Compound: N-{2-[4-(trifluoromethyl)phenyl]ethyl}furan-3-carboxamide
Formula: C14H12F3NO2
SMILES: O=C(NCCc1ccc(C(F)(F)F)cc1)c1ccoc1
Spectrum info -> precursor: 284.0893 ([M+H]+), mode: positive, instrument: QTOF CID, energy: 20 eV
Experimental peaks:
95.013 100
153.052 83
173.058 21
244.077 8
264.084 10
284.090 27
Collision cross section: 160.1
